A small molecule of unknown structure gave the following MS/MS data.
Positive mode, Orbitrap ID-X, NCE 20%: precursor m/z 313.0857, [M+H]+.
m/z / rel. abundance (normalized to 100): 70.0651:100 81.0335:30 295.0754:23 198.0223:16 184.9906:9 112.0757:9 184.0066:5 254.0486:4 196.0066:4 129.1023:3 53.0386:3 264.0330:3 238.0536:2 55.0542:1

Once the [M+H]+ adduct is accounted for, M = 313.0857 - 1.0073 = 312.0784 Da.
Exam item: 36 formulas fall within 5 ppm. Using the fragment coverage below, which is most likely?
C11H10F2N6O3 +0.6 ppm, 91%
C13H16N2O5S +1.4 ppm, 100%
C11H18F2N2O2S2 +2.1 ppm, 100%
C15H13N4O2P +2.6 ppm, 100%
Tie-break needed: C13H16N2O5S = C15H13N4O2P on fragment coverage. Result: C13H16N2O5S (+1.4 ppm, RDBE 7).
With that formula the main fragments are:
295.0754 C13H15N2O4S+, loss of water (H2O)
198.0223 C8H8NO3S+, loss of C5H9NO2
184.9906 C7H5O4S+, loss of C6H12N2O
184.0066 C7H6NO3S+, loss of C6H11NO2
112.0757 C6H10NO+, loss of C7H7NO4S
81.0335 C5H5O+, loss of C8H12N2O4S
70.0651 C4H8N+, loss of C9H9NO5S; pyrrolinium (proline/pyrrolidine immonium)
Give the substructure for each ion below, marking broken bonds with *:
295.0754 *C(=O)c1ccccc1S(=O)(=O)N1CCCC1C(=O)NC
184.9906 *S(=O)(=O)c1ccccc1C(=O)O
112.0757 *CCCC(*)C(=O)NC
70.0651 *C1CCCN1*
These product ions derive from CNC(=O)C1CCCN1S(=O)(=O)c1ccccc1C(=O)O, molecular formula C13H16N2O5S.
